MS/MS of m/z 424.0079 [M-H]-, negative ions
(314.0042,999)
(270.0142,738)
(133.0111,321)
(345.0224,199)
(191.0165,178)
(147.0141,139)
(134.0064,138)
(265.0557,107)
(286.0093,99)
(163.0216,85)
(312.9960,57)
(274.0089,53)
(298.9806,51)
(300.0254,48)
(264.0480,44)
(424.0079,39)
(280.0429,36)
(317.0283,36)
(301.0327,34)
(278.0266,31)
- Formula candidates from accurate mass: C20H7N7OS2 (-0.4 ppm), C18H16ClNO5S2 (-1.6 ppm), C15H7F4N7S2 (+2.7 ppm); 145 CHNOPSFCl formulas within 5 ppm
- Give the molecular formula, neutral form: C18H16ClNO5S2
- What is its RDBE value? 11
- Tentative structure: COC(=O)c1sc2ccccc2c1S(=O)(=O)Nc1cc(C)c(Cl)cc1OC
- Which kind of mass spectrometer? Orbitrap ID-X
- Which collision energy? NCE 45%
